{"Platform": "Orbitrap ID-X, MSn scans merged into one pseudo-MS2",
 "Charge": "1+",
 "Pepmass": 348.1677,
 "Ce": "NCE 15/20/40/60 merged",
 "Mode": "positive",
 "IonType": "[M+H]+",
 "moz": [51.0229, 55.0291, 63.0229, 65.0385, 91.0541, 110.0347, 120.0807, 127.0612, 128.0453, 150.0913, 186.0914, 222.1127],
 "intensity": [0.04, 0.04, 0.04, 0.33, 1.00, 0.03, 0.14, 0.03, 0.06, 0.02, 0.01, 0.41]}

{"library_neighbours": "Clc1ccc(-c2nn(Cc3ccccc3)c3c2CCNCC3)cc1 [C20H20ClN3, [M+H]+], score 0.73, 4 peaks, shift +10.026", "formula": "C16H21N5O4", "precursor_ion": "C16H22N5O4+", "fragments": "222.1127 C12H16NO3+; 127.0612 C4H7N4O+; 120.0807 C8H10N+; 91.0541 C7H7+; 51.0229 C4H3+", "smiles": "NC(=O)c1ncn(C2OC(CNCc3ccccc3)C(O)C2O)c1N"}
